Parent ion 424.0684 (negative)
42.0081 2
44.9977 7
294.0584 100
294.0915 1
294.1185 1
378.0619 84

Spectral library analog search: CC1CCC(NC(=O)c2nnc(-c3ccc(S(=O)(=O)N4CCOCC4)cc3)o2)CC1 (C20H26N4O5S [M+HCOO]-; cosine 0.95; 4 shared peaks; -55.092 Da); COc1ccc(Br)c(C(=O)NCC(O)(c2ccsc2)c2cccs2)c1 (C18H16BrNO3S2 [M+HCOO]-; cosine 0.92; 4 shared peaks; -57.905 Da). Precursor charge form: [M+HCOO]-. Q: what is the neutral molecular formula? C21H17NO2S2. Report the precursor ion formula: C22H18NO4S2-. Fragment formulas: 378.0619 C21H16NO2S2-, 294.0584 C17H12NO2S-. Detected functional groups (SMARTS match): amide, alcohol, benzene ring, thiophene. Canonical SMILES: O=C(NCC(O)(c1ccsc1)c1cccs1)c1cccc2ccccc12. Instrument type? Orbitrap ID-X. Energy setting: NCE 15%.
